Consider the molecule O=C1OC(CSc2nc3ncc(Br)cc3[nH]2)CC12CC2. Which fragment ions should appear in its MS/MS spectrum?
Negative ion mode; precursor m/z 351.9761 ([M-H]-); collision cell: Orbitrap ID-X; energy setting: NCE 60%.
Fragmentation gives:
Major, above 30% of base peak: [227.924, 78.919]
Moderate, 5-30%: [226.916, 195.952, 147.998]
Minor, below 5%: [57.976]
